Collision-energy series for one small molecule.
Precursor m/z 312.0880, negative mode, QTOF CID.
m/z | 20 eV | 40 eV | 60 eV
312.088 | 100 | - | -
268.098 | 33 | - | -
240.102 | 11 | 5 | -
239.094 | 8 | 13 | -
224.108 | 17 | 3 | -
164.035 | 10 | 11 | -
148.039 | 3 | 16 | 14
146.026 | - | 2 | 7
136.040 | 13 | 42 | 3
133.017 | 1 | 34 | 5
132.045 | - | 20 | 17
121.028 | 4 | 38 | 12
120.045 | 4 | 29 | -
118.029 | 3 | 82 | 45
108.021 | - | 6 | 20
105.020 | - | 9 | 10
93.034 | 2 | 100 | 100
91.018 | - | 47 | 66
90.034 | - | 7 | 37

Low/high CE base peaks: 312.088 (C17H14NO5-) / 93.034 (C6H5O-).
{"adduct": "[M-H]-", "fragments": "268.098 C16H14NO3-; 240.102 C15H14NO2-; 239.094 C15H13NO2-; 224.108 C15H14NO-; 164.035 C8H6NO3-; 148.039 C8H6NO2-; 136.040 C7H6NO2-; 133.017 C7H3NO2-", "formula": "C17H15NO5", "smiles": "O=C(O)c1ccc(CCNC(=O)c2cccc3c2OCO3)cc1"}
